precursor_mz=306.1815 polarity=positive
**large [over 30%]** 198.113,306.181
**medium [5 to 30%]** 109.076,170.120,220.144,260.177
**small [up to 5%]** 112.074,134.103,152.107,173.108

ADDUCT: [M+H]+
CANDIDATE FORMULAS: C16H23N3O3 (+0.9 ppm), C13H24FN3O4 (-2.8 ppm), C14H28NO4P (-4.5 ppm), C15H28ClNO3 (-5.1 ppm); 15 CHNOPSFCl formulas within 10 ppm
FORMULA: C16H23N3O3
FRAGMENTS: 260.177 C15H22N3O+, 220.144 C12H18N3O+, 198.113 C10H16NO3+, 112.074 C6H10NO+, 109.076 C6H9N2+
NEUTRAL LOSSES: CH2O2 (formic acid (or H2O + CO)) to 260.177
SMILES: c1nc(NC(=O)C2CCN(C(CC)C(=O)O)CC2)ccc1C
INSTRUMENT: Bruker timsTOF Pro 2
COLLISION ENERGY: 20 eV
CCS: 177.5
